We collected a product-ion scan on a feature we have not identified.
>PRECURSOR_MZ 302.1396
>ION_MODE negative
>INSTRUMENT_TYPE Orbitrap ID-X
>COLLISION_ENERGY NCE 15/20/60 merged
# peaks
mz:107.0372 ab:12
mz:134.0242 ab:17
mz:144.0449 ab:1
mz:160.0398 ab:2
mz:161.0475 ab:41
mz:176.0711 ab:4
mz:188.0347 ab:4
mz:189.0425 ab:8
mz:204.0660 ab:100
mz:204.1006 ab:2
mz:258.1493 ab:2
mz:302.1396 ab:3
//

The [M-H]- assignment implies a neutral mass of 302.1396 + 1.0073 = 303.1469 Da.
5 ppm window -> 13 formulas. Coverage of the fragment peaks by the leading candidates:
C15H23F2NOS +0.1 ppm, 64%
C17H21NO4 -0.6 ppm, 99%
C8H23FN5O4P -1.0 ppm, 65%
C12H22ClN5O2 +2.2 ppm, 62%
C10H18FN7O3 +4.5 ppm, 95%
The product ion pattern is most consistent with C17H21NO4 (mass error -0.6 ppm, RDBE 8).
Identify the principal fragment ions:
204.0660 C11H10NO3-, loss of C6H10O
189.0425 C10H7NO3-, loss of C7H13O
188.0347 C10H6NO3-, loss of C7H14O
176.0711 C10H10NO2-, loss of C7H10O2
161.0475 C9H7NO2-, loss of C8H13O2
134.0242 C7H4NO2-, loss of C10H16O2
107.0372 C6H5NO-, loss of C11H15O3
Q: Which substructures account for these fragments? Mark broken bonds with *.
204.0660 *C(=O)CC(*)C(=O)Nc1ccc(OC)cc1
176.0711 *CC(*)C(=O)Nc1ccc(OC)cc1
161.0475 *C(*)C(=O)Nc1ccc(OC)cc1
134.0242 *Oc1ccc(NC(*)=O)cc1
Hit: N-(4-methoxyphenyl)-2-oxo-1-oxaspiro[4.5]decane-4-carboxamide, C17H21NO4, COc1ccc(NC(=O)C2CC(=O)OC23CCCCC3)cc1
